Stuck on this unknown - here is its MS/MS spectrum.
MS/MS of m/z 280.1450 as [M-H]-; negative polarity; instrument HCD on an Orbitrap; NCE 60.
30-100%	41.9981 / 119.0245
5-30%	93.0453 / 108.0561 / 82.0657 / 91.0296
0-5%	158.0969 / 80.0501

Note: [M-H]- assumed; M = 280.1450 + 1.0073 = 281.1523 Da.
Note: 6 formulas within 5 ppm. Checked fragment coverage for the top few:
C9H23N5O3S +0.4 ppm, 57%
C7H17F2N9O -0.5 ppm, 76%
C17H19N3O -1.9 ppm, 100%
C9H21ClFN7 -2.9 ppm, 28%
C10H16FN9 +3.6 ppm, 26%
Scoring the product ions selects C17H19N3O (mass error -1.9 ppm, RDBE 10).
Fragment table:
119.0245 C6H3N2O-, loss of C11H15N
108.0561 C5H6N3-, loss of C12H12O
93.0453 C5H5N2-, loss of C12H13NO
82.0657 C5H8N-, loss of C12H10N2O
41.9981 CNO-, loss of C16H18N2; cyanate
The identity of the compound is O=C(Nc1ccncc1)N1CCCCC1c1ccccc1, formula C17H19N3O.
